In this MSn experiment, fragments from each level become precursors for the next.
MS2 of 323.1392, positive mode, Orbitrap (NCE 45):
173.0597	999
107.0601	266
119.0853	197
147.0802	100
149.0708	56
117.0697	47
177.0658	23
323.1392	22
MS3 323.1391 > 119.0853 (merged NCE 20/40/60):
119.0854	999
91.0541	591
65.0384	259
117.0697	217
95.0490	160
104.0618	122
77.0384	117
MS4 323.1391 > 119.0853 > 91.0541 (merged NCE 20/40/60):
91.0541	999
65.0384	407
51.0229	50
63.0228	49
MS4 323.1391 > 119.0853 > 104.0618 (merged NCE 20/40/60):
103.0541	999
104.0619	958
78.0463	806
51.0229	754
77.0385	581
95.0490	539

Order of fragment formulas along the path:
C19H19N2O3+ -(C10H8N2O3)-> C9H11+ -(C2H4)-> C7H7+
C19H19N2O3+ -(C10H8N2O3)-> C9H11+ -(CH3)-> C8H8+
Question: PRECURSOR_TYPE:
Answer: [M+H]+
Question: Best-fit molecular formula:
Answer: C19H18N2O3
Question: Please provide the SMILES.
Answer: CC(=O)Nc1ccc(NC(=O)c2oc3ccc(C)cc3c2C)cc1
